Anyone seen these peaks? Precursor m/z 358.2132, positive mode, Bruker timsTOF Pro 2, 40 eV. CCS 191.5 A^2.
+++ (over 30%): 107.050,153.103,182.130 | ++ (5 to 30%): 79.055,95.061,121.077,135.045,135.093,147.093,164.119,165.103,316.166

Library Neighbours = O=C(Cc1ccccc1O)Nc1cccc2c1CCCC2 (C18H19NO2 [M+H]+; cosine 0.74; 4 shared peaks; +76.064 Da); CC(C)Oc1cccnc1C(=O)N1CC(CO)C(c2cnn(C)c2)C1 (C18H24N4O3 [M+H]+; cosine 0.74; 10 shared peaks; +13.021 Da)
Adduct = [M+H]+
Formula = C20H27N3O3
Smiles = CC(C)Oc1ccccc1CC(=O)N1CC(CO)C(c2cnn(C)c2)C1
